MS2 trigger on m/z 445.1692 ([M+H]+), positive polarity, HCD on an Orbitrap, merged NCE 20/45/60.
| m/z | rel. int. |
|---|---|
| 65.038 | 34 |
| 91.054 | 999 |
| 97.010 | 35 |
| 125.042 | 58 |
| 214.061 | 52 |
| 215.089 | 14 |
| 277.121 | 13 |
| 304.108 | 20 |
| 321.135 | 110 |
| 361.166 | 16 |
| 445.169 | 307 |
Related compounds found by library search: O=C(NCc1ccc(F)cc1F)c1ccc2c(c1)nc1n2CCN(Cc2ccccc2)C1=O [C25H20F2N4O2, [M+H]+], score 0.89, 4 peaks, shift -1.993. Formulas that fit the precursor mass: C25H24N4O2S (-0.2 ppm), C19H23F3N4O5 (-0.3 ppm), C25H30ClO3P (-0.4 ppm), C25H21F5N2 (-1.3 ppm), C19H35Cl2O5P (+4.5 ppm); 113 CHNOPSFCl formulas within 5 ppm. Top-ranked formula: C25H24N4O2S. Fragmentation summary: 321.135 C18H17N4O2+; 214.061 C11H8N3O2+; 125.042 C7H9S+; 97.010 C5H5S+; 91.054 C7H7+. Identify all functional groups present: amide, lactam, benzene ring, thiophene, imidazole. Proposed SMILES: C1Cn2c(nc3cc(C(=O)NC(CC)c4cccs4)ccc32)C(=O)N1Cc1ccccc1.
